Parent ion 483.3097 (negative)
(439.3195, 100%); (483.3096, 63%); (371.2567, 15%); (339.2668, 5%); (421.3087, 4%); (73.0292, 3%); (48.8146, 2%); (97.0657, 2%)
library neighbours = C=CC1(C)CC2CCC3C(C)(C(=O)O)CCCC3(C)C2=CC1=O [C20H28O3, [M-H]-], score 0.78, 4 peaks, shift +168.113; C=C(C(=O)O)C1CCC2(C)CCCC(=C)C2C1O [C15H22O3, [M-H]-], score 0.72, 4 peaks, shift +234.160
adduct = [M-H]-
formula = C30H44O5
neutral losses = CO2 (carbon dioxide) to 439.3195
name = (24E)-3-Oxolanosta-8,24-diene-21,26-dioic acid
smiles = CC(=CCCC(C(=O)O)C1CCC2(C)C3=C(CCC12C)C1(C)CCC(=O)C(C)(C)C1CC3)C(=O)O
instrument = Orbitrap ID-X, MSn scans merged into one pseudo-MS2
collision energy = stepped or merged NCE 20/40/45/60
